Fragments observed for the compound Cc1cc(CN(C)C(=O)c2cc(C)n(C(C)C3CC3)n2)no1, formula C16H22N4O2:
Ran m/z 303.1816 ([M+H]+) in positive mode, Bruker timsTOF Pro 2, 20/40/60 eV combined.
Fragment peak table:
69.0705 6
109.0400 100
127.0870 22
149.1076 3
152.0821 19
177.1027 43
235.1194 77
303.1821 12
CCS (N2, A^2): 171.6
